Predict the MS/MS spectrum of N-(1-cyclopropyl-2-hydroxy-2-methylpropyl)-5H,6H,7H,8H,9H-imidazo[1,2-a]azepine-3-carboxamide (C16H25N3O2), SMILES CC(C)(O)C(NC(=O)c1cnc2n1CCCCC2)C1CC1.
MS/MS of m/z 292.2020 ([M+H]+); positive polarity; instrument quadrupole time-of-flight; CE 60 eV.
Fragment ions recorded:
strong (>30%): 107.0241 121.0401 121.0766 163.0873
medium (5-30%): 80.0368 81.0449 82.0526 93.0448 106.0529 107.0606 108.0320 108.0681 119.0604 135.0559 135.0921 136.0996 137.1076 180.1139
CCS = 174.1
